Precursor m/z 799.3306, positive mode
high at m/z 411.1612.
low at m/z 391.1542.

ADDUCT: [2M+Na]+
FORMULA: C20H22F2N4O2
INSTRUMENT: Bruker timsTOF Pro 2
COLLISION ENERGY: 20/40/60 eV combined
CCS: 288.3
